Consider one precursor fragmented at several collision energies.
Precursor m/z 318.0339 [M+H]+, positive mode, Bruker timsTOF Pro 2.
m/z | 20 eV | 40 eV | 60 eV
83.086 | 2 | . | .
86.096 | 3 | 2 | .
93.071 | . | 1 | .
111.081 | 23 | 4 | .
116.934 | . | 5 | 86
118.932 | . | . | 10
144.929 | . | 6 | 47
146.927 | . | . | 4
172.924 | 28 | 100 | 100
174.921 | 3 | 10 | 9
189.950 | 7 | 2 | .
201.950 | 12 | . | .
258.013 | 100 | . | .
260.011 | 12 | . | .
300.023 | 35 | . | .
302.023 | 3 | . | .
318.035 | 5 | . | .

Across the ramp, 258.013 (C10H13BrNO2+) is the base peak at the low end and 172.924 (C5H2BrO2+) at the high end.
- Suggest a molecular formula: C12H16BrNO4
- Write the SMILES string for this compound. CC(C)CC(CC(=O)O)NC(=O)c1coc(Br)c1
